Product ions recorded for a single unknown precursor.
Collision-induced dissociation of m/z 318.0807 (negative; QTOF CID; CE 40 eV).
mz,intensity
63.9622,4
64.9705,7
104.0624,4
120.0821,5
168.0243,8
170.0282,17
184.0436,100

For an [M-H-H2O]- ion, the uncharged species has mass 318.0807 + 19.0178 = 337.0985 Da.
Mass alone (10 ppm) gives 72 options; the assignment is C16H19NO5S, error +0.4 ppm, RDBE 8.
Which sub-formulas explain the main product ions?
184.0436 C8H10NO2S-, loss of C8H6O2
168.0243 C8H8O2S-, loss of C8H8NO2
120.0821 C8H10N-, loss of C8H6O4S
104.0624 C8H8-, loss of C8H8NO4S
64.9705 HO2S-, loss of C16H15NO2
63.9622 O2S-, loss of C16H16NO2
Fragment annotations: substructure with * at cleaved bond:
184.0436 *NCc1ccccc1CS(*)(=O)=O
168.0243 *c1ccccc1CS(C)(=O)=O
120.0821 *Cc1ccccc1CN*
104.0624 *Cc1ccccc1C*
We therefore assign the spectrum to CS(=O)(=O)Cc1ccccc1CNC(=O)C1(C(=O)O)CC=CC1, a compound of formula C16H19NO5S.
